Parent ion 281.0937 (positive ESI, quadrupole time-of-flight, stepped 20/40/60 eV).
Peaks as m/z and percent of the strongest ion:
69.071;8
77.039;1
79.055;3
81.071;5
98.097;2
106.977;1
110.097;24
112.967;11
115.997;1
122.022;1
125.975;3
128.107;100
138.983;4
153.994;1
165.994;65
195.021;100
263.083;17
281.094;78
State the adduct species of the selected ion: [M+H]+
Which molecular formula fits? C11H15F3N2OS
Which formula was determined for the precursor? C11H16F3N2OS+
Which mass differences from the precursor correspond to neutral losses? H2O (water) to 263.083
Annotated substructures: alcohol; tertiary amine; thiazole; trifluoromethyl
Candidate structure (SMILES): CC(C)(O)C1CN(Cc2ncc(C(F)(F)F)s2)C1
